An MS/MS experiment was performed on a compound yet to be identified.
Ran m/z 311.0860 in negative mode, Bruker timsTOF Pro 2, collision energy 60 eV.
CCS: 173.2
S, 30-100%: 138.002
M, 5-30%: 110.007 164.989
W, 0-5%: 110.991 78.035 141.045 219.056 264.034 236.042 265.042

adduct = [M-H]-
formula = C17H16N2O2S
smiles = c1ccc(C(=O)Nc2ccc(SC)cc2OC)c2[nH]ccc12
